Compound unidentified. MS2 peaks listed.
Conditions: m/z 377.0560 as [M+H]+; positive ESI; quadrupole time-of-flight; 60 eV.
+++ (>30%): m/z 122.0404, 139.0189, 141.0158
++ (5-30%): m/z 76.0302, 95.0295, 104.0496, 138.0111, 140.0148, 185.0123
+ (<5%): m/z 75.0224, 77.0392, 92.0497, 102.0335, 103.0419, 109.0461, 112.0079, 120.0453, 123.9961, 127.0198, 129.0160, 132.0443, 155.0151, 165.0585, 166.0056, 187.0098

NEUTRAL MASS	376.0487
PRECURSOR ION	C15H11ClFN6O3+
FORMULA	C15H10ClFN6O3
GROUPS	amide; nitro; benzene ring; aryl fluoride; aryl chloride
SMILES	n1(CC(=O)Nc2ccc([N+](=O)[O-])cc2Cl)nnc(-c2ccc(F)cc2)n1
NAME	N-(2-chloro-4-nitrophenyl)-2-[5-(4-fluorophenyl)-2H-1,2,3,4-tetrazol-2-yl]acetamide
